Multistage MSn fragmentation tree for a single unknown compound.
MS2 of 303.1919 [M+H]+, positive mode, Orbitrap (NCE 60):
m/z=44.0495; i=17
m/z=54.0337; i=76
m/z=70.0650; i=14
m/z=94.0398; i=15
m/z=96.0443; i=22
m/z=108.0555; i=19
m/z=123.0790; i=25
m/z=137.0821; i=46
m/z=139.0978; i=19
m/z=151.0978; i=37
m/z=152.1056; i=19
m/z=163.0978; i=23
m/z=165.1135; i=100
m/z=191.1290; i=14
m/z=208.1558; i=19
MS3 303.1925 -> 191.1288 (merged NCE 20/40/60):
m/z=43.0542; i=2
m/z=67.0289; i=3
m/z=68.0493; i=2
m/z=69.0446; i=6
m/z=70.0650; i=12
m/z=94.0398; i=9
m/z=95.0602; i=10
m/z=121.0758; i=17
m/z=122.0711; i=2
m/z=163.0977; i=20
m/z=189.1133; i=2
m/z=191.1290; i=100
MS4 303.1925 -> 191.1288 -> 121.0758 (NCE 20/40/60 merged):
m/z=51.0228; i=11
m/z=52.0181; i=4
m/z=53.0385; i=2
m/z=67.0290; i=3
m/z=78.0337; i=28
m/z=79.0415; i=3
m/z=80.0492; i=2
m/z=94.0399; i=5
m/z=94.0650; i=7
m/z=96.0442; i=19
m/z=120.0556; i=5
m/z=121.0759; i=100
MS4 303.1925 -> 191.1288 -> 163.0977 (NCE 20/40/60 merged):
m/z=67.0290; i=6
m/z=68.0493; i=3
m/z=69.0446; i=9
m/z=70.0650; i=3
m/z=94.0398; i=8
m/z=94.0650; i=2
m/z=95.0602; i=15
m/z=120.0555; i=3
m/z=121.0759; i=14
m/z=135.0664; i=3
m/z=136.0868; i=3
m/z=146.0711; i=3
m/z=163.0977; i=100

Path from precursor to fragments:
C15H23N6O+ -(C5H8N2O)-> C10H15N4+ -(C3H6N2)-> C7H9N2+
C15H23N6O+ -(C5H8N2O)-> C10H15N4+ -(C2H4)-> C8H11N4+
1. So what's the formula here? C15H22N6O
2. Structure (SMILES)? CCNc1nccc(N2CCN(Cc3cnoc3C)CC2)n1
